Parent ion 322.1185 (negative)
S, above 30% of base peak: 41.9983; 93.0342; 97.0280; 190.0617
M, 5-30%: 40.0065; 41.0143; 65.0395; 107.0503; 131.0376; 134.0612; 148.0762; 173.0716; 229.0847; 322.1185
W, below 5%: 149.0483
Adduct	[M-H]-
Formula	C18H17N3O3
Fragments	190.0617 C9H8N3O2-, 93.0342 C6H5O-, 41.9983 CNO-
Smiles	O=C(CCc1ccccc1)Nc1nnc(COc2ccccc2)o1
Instrument	Orbitrap ID-X, MSn scans merged into one pseudo-MS2
Collision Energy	merged NCE 15/20/30/40/60
